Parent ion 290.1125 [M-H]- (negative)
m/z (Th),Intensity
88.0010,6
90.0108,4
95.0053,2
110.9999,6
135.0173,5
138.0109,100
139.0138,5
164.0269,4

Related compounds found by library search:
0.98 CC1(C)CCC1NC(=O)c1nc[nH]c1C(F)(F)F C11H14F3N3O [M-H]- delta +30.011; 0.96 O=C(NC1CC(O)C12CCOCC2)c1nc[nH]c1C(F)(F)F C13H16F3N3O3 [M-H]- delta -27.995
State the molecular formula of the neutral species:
C12H16F3N3O2
Peak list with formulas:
164.0269 C7H3FN3O-, 138.0109 C5HFN3O-, 135.0173 C4H2F3N2-
Ring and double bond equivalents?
5
Proposed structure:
CC(C)OC1CC(NC(=O)c2nc[nH]c2C(F)(F)F)C1
Instrument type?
Bruker timsTOF Pro 2
CE:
60 eV
CCS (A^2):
170.7
